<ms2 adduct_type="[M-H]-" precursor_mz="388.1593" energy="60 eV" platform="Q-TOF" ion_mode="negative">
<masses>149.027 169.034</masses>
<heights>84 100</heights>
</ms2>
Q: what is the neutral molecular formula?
C19H21F2N5O2
Formula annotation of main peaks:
169.034 C6H3F2N4-, 149.027 C6H2FN4-
Functional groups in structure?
methoxy; benzene ring
Suggested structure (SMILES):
FC(F)c1nnc2ccc(NCC3(c4ccc(OC)cc4)CCOCC3)nn12
